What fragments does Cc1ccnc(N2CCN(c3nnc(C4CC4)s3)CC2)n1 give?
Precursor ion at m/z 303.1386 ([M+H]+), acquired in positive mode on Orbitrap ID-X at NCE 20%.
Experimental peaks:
# Product m/z|Height|Ion
136.0868|19|C7H10N3+
150.1022|4|C8H12N3+
154.0428|6|C6H8N3S+
162.1027|4|C9H12N3+
168.0590|8|C7H10N3S+
188.1180|6|
303.1385|100|C14H19N6S+
